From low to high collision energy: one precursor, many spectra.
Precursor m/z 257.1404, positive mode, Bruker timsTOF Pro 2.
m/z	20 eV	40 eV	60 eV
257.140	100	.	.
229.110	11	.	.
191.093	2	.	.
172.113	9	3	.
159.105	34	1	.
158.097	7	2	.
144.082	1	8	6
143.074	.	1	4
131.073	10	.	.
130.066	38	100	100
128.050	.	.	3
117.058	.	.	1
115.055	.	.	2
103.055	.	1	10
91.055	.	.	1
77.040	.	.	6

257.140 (C14H17N4O+) dominates at low energy and 130.066 (C9H8N+) at high energy.
ADDUCT	[M+H]+
FRAGMENTS	229.110 C12H13N4O+, 159.105 C11H13N+, 130.066 C9H8N+
FORMULA	C14H16N4O
SMILES	O=c1nc(CN2CC3(CCC3)c3ccccc32)[nH][nH]1
